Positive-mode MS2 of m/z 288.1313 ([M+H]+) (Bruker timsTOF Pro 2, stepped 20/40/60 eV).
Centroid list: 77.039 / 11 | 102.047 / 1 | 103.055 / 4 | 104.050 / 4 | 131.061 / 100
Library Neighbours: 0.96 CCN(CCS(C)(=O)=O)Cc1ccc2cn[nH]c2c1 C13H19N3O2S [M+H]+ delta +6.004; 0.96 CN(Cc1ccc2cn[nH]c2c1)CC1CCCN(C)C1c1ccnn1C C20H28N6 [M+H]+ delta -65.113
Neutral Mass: 287.1234
Formula: C16H15F2N3
Precursor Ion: C16H16F2N3+
Smiles: Fc1ccc(F)c(CCNCc2ccc3cn[nH]c3c2)c1
Name: [2-(2,5-difluorophenyl)ethyl][(1H-indazol-6-yl)methyl]amine
